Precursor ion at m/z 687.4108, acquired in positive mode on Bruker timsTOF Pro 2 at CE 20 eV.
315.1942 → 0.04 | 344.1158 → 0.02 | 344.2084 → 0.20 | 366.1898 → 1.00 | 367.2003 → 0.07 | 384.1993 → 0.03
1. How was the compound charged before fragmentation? [2M+H]+
2. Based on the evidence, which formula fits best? C18H25N5O2
3. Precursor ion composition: C36H51N10O4+
4. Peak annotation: 344.2084 C18H26N5O2+
